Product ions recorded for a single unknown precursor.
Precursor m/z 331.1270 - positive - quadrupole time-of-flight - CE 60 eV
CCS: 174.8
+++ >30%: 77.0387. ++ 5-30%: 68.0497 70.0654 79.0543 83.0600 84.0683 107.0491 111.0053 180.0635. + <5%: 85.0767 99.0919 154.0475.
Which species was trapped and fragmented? [M+H]+. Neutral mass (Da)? 330.1191. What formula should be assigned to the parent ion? C15H18F3N2O3+. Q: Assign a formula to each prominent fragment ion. 180.0635 C7H9F3NO+, 111.0053 C3H2F3O+, 107.0491 C7H7O+, 84.0683 C4H8N2+, 79.0543 C6H7+, 77.0387 C6H5+, 70.0654 C4H8N+, 68.0497 C4H6N+. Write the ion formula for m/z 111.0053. C3H2F3O+. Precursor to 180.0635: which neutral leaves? C8H9NO2. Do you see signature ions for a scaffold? 77.0387 = phenyl. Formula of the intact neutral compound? C15H17F3N2O3. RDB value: 7. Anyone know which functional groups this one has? amide; benzene ring; piperazine; trifluoromethyl. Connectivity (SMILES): O=C(COc1ccccc1)N1CCN(C(=O)CC(F)(F)F)CC1.
